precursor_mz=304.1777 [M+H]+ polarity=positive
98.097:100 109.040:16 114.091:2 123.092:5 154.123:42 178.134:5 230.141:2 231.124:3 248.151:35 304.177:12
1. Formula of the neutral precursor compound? C15H21N5O2
2. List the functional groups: amide; pyrazole
3. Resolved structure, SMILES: CCC(=O)N1CCCCCC1c1noc(-c2cnn(C)c2)n1
4. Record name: 1-{2-[5-(1-methyl-1H-pyrazol-4-yl)-1,2,4-oxadiazol-3-yl]azepan-1-yl}propan-1-one
5. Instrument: Bruker timsTOF Pro 2
6. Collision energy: 20 eV
7. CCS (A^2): 171.1
